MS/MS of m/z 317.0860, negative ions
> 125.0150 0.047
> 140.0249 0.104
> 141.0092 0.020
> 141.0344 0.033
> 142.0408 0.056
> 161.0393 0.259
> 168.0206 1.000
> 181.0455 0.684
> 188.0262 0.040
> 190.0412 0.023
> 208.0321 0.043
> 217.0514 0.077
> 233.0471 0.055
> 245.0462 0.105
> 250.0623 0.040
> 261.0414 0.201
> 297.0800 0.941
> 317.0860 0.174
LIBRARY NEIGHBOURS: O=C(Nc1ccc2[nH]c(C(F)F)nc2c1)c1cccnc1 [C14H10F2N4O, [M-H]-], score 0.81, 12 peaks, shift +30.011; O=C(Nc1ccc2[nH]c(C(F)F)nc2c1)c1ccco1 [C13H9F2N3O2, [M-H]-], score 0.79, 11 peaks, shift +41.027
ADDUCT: [M-H]-
FORMULA: C15H12F2N4O2
FRAGMENTS: 297.0800 C15H10FN4O2-; 261.0414 C14H5N4O2-; 245.0462 C14H5N4O-; 233.0471 C13H5N4O-; 217.0514 C13H5N4-; 168.0206 C9H2N3O-; 142.0408 C8H4N3-; 140.0249 C8H2N3-
NEUTRAL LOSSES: FH (hydrogen fluoride) to 297.0800
SMILES: COc1ncccc1C(=O)Nc1ccc2[nH]c(C(F)F)nc2c1
INSTRUMENT: Bruker timsTOF Pro 2
COLLISION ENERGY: 40 eV
CCS: 170.0
